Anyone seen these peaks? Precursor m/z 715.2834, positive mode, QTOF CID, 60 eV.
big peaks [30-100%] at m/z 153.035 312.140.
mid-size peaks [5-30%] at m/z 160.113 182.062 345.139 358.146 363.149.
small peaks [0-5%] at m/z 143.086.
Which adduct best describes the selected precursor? [2M+H]+
Chemical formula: C20H20FNO4
For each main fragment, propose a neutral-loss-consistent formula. 153.035 C8H6FO2+
Annotation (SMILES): c1ccc(C(=O)N2CCC(C(=O)O)(c3ccccc3)CC2)c(F)c1OC
